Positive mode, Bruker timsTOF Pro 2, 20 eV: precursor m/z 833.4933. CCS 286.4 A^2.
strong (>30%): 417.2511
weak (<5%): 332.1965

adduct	[2M+H]+
formula	C22H32N4O4
smiles	C(=O)(Nc1cccc(OCC(=O)N2CCCC2)c1)C1CCCN(C(=O)NC(C)C)C1
name	N3-{3-[2-oxo-2-(pyrrolidin-1-yl)ethoxy]phenyl}-N1-(propan-2-yl)piperidine-1,3-dicarboxamide
